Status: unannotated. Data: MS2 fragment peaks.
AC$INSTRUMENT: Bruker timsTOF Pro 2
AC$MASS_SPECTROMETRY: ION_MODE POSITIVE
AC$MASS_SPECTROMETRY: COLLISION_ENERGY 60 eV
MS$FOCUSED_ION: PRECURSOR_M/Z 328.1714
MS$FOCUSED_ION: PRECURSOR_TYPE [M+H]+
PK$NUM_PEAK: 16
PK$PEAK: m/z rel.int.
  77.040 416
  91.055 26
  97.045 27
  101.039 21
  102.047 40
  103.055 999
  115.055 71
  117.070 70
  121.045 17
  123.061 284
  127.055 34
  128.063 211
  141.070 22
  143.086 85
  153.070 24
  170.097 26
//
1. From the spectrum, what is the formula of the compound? C20H22FNO2
2. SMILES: CC(c1ccccc1F)N1CCC(c2ccccc2C(=O)O)CC1
3. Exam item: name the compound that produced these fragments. 2-{1-[1-(2-fluorophenyl)ethyl]piperidin-4-yl}benzoic acid
